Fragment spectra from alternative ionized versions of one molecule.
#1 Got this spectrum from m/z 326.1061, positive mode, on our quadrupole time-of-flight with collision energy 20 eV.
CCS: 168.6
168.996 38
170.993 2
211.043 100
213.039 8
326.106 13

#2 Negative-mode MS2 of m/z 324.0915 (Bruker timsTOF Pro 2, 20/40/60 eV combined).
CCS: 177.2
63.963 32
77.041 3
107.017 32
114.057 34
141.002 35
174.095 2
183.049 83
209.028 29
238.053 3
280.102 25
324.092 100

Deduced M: 325.0988 from 326.1061 as [M+H]+; 325.0988 from 324.0915 as [M-H]-.
FORMULA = C15H19NO5S
FRAGMENTS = from the [M-H]- precursor, 183.049 C9H11O2S-; 141.002 C6H5O2S-; 114.057 C5H8NO2-; 107.017 C3H7O2S-; 63.963 O2S-
SMILES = CCCS(=O)(=O)c1ccccc1C(=O)N1CCC(C(=O)O)C1
